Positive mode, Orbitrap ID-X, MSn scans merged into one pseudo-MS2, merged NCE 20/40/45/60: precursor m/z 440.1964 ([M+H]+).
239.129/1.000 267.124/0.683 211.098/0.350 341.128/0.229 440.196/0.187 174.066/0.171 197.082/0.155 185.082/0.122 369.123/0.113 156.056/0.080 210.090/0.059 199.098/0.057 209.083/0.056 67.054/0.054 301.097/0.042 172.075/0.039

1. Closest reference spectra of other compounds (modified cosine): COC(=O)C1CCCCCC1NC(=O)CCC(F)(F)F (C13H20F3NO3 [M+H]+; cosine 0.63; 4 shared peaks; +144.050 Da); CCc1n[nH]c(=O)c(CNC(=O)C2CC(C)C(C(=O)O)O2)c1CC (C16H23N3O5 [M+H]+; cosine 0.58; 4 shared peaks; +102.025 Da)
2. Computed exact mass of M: 439.1887
3. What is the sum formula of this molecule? C22H26ClN7O
4. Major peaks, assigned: 341.128 C17H18ClN6+, 267.124 C15H15N4O+, 239.129 C14H15N4+, 211.098 C12H11N4+, 197.082 C11H9N4+
5. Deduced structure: O=C(C1CCCN(c2ccc3[nH]c(C4(n5cc(Cl)cn5)CC4)nc3n2)C1)N1CCCC1
